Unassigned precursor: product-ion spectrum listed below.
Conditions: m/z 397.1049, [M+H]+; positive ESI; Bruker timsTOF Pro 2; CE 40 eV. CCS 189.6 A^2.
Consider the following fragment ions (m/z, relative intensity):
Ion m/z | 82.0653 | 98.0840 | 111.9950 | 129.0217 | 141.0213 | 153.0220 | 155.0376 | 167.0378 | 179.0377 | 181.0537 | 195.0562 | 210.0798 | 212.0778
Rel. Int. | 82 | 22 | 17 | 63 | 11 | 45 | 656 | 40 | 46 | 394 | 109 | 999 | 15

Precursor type [M+H]+; M(neutral) = 397.1049 - 1.0073 = 396.0976 Da.
Mass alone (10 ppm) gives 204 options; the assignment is C18H16ClF3N4O, error +2.9 ppm, RDBE 11.
Fragment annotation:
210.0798 C10H13ClN3+, loss of C8H4F3NO
195.0562 C12H7N2O+, loss of C6H10ClF3N2
155.0376 C7H8ClN2+, loss of C11H9F3N2O
129.0217 C5H6ClN2+, loss of C13H11F3N2O
82.0653 C5H8N+, loss of C13H9ClF3N3O
The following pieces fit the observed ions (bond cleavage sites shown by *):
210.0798 *CN1CCN(c2ncccc2Cl)CC1
129.0217 *N(*)c1ncccc1Cl
Pretty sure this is 2-{[4-(3-chloropyridin-2-yl)piperazin-1-yl]methyl}-5-(trifluoromethyl)-1,3-benzoxazole, C18H16ClF3N4O, SMILES c1(Cl)cccnc1N1CCN(Cc2nc3cc(C(F)(F)F)ccc3o2)CC1.
